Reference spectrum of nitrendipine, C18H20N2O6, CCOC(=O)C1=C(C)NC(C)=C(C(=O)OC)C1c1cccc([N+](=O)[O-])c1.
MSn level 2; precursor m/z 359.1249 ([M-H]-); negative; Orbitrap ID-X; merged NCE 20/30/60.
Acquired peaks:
45.9930 100 / 92.0263 45 / 95.0134 3 / 108.0212 6 / 122.0243 71 / 140.0348 6 / 166.0139 3 / 224.0709 10 / 236.0920 35 / 268.0608 6 / 295.0719 3 / 309.0873 3 / 312.0744 2 / 313.0822 8 / 327.0978 8 / 359.1240 54
